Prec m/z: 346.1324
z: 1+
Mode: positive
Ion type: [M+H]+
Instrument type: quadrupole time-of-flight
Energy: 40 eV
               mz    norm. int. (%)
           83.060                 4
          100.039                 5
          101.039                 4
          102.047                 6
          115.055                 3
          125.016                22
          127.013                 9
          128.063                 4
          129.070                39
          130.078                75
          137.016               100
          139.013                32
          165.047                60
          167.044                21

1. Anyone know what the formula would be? C18H20ClN3O2
2. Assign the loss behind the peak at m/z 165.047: C8H11N3O2
3. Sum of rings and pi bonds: 10
4. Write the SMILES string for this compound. O=C(CCc1nc(C2CC2)no1)NC1(c2ccc(Cl)cc2)CCC1
5. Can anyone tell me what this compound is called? N-[1-(4-chlorophenyl)cyclobutyl]-3-(3-cyclopropyl-1,2,4-oxadiazol-5-yl)propanamide
